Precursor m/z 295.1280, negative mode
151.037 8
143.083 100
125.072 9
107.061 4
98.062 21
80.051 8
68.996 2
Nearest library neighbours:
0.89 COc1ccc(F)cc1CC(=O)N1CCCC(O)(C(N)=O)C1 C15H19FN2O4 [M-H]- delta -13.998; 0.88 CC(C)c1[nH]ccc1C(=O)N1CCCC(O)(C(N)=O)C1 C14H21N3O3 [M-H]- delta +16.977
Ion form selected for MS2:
[M-H]-
Computed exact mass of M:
296.1348
Candidate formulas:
C12H19F3N2O3 (+1.7 ppm), C10H24N4O2S2 (+4.1 ppm), C12H22F2N2O2S (-5.8 ppm); 28 CHNOPSFCl formulas within 10 ppm
Which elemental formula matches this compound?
C12H19F3N2O3
Degree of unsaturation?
3
Structure, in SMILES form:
CC(C)(CC(=O)N1CCCC(O)(C(N)=O)C1)C(F)(F)F
Instrument:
Bruker timsTOF Pro 2
Collision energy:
40 eV
CCS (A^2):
162.7
